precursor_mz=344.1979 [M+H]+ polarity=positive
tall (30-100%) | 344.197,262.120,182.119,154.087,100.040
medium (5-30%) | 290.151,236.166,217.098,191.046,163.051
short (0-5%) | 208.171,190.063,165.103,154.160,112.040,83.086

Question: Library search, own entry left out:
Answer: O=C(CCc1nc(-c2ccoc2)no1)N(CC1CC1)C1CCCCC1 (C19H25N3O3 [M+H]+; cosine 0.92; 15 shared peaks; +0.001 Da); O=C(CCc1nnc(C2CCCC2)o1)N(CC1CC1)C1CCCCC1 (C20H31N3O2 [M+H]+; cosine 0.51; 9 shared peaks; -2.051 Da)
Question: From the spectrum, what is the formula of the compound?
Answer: C19H25N3O3
Question: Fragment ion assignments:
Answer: 290.151 C15H20N3O3+, 262.120 C13H16N3O3+, 217.098 C12H13N2O2+, 191.046 C9H7N2O3+, 163.051 C8H7N2O2+
Question: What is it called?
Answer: N-cyclohexyl-N-(cyclopropylmethyl)-3-[3-(furan-2-yl)-1,2,4-oxadiazol-5-yl]propanamide
Question: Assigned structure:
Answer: C(C1CC1)N(C(=O)CCc1nc(-c2ccco2)no1)C1CCCCC1
Question: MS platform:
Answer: Bruker timsTOF Pro 2
Question: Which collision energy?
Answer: 20 eV
Question: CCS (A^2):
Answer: 186.5
